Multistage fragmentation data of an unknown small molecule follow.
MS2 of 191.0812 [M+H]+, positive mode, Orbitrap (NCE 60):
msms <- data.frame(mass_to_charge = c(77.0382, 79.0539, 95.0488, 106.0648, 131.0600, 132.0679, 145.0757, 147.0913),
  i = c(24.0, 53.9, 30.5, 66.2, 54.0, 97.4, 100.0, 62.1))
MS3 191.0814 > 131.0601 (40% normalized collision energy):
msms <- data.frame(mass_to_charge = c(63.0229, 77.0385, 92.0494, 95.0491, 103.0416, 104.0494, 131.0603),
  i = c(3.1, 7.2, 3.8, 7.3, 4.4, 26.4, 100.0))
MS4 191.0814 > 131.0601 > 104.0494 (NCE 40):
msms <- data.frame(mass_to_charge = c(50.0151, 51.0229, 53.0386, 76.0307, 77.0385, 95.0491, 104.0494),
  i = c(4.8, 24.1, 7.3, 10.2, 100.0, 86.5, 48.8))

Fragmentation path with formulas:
C10H11N2O2+ -(C2H4O2)-> C8H7N2+ -(CHN)-> C7H6N+
What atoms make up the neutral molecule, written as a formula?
C10H10N2O2
Output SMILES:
Cc1nc2cc(C(=O)O)ccc2n1C
